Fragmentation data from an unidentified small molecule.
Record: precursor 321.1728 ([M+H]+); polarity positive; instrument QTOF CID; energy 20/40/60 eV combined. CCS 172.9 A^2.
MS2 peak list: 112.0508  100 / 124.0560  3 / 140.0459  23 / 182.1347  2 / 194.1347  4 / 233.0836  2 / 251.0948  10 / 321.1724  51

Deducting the [M+H]+ adduct from the precursor gives 321.1728 - 1.0073 = 320.1655 Da.
Candidates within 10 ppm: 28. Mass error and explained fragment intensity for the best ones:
C13H22F2N4O3 -1.5 ppm, 92%
C16H21FN4O2 +2.1 ppm, 100%
C13H25FN4O2S -8.4 ppm, 92%
C16H21FN4O2 explains the most fragment signal, so it is taken as the formula (+2.1 ppm, 8 rings plus double bonds).
Key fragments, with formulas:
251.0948 C11H12FN4O2+, loss of C5H10
194.1347 C12H17FN+, loss of C4H5N3O2
140.0459 C5H6N3O2+, loss of C11H16FN
124.0560 C7H7FN+, loss of C9H15N3O2
112.0508 C4H6N3O+, loss of C12H16FNO
These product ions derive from N(CC(C)(C)C)(C(=O)Cn1ncn(C)c1=O)c1ccc(F)cc1, molecular formula C16H21FN4O2.
